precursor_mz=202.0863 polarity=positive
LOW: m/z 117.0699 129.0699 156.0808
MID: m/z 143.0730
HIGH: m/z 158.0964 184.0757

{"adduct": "[M+H]+", "candidate_formulas": "C12H11NO2 (+0.2 ppm), C4H13ClFN5O (-1.2 ppm), C7H14F3NS (-4.4 ppm); 5 CHNOPSFCl formulas within 5 ppm", "formula": "C12H11NO2", "precursor_ion": "C12H12NO2+", "fragments": "184.0757 C12H10NO+; 158.0964 C11H12N+; 143.0730 C10H9N+", "groups": "carboxylic acid, benzene ring", "smiles": "Cn1ccc(C(=O)O)c1-c1ccccc1", "instrument": "Orbitrap ID-X", "collision_energy": "NCE 30"}
